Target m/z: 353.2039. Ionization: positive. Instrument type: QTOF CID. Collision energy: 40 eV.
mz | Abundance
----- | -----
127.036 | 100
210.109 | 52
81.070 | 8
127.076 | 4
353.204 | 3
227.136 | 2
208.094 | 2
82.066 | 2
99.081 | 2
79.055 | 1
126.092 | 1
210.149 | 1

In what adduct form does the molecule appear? [M+H]+. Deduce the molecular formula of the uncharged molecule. C19H26F2N2O2. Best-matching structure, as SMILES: CC1CC(C(=O)NC2CCN(Cc3ccc(F)c(F)c3)CC2)CCO1.
